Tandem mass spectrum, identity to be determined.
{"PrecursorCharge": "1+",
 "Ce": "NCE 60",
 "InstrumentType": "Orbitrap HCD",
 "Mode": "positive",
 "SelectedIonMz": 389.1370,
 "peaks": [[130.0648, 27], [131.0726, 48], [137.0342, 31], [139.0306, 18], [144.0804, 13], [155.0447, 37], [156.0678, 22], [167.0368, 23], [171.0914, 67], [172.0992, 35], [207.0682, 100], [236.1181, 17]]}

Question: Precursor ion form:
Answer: [M+H]+
Question: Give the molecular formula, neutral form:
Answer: C19H21ClN4O3
Question: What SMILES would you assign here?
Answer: CCOC(=O)C1=C(C)NC(=O)NC1c1c(C)nn(-c2ccc(C)cc2)c1Cl
